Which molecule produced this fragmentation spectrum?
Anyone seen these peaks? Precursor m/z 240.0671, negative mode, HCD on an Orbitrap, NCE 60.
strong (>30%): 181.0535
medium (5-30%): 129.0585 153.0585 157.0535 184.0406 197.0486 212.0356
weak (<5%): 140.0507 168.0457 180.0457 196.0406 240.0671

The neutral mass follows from [M-H]- as 240.0671 + 1.0073 = 241.0744 Da.
A 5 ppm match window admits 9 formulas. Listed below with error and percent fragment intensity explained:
C6H13ClFN5O2 +0.8 ppm, 78%
C14H11NO3 +2.0 ppm, 100%
C12H13F2NS +2.9 ppm, 24%
Selected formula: C14H11NO3 (error +2.0 ppm, RDBE 10).
Fragment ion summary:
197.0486 C12H7NO2-, loss of C2H3O
196.0406 C12H6NO2-, loss of C2H4O
181.0535 C12H7NO-, loss of C2H3O2
153.0585 C11H7N-, loss of C3H3O3
Substructures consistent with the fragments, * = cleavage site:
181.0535 *c1cc(O)c2[nH]c3ccccc3c2c1
Identified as Clausine E (C14H11NO3); SMILES: c12ccccc1c1cc(C(=O)OC)cc(O)c1[nH]2
Predicted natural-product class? Alkaloids > Tryptophan alkaloids > Carbazole alkaloids
Reported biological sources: Clausena excavata, Clausena anisata, Clausena harmandiana, Clausena vestita
